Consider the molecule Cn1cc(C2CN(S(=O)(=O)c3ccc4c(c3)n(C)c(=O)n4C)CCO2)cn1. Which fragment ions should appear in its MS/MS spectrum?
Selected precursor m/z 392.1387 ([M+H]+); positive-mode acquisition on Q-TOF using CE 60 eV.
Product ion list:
strong (>30%): 92.050 107.061 133.077 136.088 149.071 161.072 177.067
medium (5-30%): 80.050 95.061 105.045 109.076 111.056 118.053
Ion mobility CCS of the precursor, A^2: 198.0
